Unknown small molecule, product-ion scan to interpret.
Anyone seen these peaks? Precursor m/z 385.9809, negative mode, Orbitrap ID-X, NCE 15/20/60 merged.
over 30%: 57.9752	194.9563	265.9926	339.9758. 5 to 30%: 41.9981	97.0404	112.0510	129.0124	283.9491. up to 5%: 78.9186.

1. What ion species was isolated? [M+HCOO]-
2. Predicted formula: C12H12BrN3O2S
3. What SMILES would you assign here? N(C(=O)CSc1nnc(CC)o1)c1cccc(Br)c1
